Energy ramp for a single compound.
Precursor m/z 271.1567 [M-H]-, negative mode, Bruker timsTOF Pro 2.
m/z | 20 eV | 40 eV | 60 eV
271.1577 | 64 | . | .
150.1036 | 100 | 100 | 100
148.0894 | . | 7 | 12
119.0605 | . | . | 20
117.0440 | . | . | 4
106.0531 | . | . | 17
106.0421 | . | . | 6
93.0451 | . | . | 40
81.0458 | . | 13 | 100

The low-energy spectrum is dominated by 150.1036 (C8H12N3-), the high-energy spectrum by 81.0458 (C4H5N2-).
Formula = C15H20N4O
Name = 1-(2-ethyl-1H-pyrrole-3-carbonyl)-3-(1H-pyrazol-5-yl)piperidine
Smiles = CCc1[nH]ccc1C(=O)N1CCCC(c2ccn[nH]2)C1
